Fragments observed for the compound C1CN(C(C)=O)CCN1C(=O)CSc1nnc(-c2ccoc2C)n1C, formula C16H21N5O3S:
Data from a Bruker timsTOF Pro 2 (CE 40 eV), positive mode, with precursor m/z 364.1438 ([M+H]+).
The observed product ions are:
Product m/z         int         ion
    77.0387        0.03
    85.0765        0.04     C4H9N2+
    99.0921        0.05    C5H11N2+
   107.0369        0.03
   107.0496        0.17
   108.0473        0.03
   109.0289        0.36
   122.0606        0.10
   135.0560        0.17    C7H7N2O+
   141.1027        0.08   C7H13N2O+
   159.0595        0.05  C6H11N2OS+
   163.0507        0.78
   164.0826        0.13   C8H10N3O+
   194.0394        0.26   C8H8N3OS+
   208.0550        0.03  C9H10N3OS+
   236.0498        1.00 C10H10N3O2S+
Collision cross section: 177.5
